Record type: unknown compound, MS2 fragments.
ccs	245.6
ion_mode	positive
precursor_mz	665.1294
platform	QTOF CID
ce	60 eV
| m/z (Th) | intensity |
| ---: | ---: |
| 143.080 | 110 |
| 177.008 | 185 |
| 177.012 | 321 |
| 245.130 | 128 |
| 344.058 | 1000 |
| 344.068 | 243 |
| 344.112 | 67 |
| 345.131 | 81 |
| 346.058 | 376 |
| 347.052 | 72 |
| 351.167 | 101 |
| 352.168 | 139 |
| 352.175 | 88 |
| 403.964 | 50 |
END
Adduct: [2M+Na]+
Formula: C15H16ClN3OS
Groups: urea; benzene ring; thiazole; aryl chloride
Smiles: O=C(NCCc1nccs1)N1CCc2cc(Cl)ccc2C1
